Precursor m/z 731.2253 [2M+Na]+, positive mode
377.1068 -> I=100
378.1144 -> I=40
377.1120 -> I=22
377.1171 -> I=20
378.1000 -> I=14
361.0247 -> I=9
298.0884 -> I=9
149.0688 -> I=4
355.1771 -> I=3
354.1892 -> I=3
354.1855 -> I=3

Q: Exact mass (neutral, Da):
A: 354.1191
Q: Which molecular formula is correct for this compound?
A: C17H17F3N2O3
Q: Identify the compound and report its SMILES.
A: CC(NC(=O)c1ccco1)C(=O)N(C)Cc1ccc(C(F)(F)F)cc1
Q: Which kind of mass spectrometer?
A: Bruker timsTOF Pro 2
Q: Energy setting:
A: 40 eV
Q: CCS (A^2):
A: 246.1
